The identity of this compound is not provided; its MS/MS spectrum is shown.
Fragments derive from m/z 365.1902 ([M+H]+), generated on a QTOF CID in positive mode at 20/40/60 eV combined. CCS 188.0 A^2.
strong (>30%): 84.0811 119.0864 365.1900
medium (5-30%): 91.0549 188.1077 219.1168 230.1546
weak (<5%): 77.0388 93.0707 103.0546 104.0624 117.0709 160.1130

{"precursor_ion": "C19H29N2O3S+", "formula": "C19H28N2O3S", "groups": "amide, tertiary amine, benzene ring, piperidine", "smiles": "Cc1ccc(C)c(CC(=O)N2CCC(N3CCS(=O)(=O)CC3)CC2)c1"}
